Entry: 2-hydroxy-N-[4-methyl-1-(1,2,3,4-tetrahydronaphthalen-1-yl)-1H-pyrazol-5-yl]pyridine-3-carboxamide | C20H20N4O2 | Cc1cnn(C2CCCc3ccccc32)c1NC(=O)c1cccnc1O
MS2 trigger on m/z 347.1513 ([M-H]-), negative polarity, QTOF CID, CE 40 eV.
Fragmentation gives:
         #         MZ       RA %        Ion
===========================================
         1    94.0297         76    C5H4NO-
         2    96.0564         70    C4H6N3-
         3   122.0362         31   C5H4N3O-
         4   137.0359         46  C6H5N2O2-
         5   146.0484         10   C8H6N2O-
         6   162.0292         11
         7   171.0675         10    C9H7N4-
         8   173.0835         47    C9H9N4-
         9   188.0699         13
        10   198.0543         19
        11   199.0627         15  C10H7N4O-
        12   215.0575         50 C10H7N4O2-
        13   216.0658         22 C10H8N4O2-
        14   217.0734         97 C10H9N4O2-
        15   347.1527        100 C20H19N4O2-
